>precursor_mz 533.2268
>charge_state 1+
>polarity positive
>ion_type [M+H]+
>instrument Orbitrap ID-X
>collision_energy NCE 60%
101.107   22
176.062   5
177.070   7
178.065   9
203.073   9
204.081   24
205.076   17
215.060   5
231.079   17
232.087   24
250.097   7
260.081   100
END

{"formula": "C29H27F3N6O", "smiles": "c1c(NC(=O)c2ccc(C)c(C#Cc3cnc4[nH]ncc4c3)c2)ccc(CN2CCN(C)CC2)c1C(F)(F)F"}
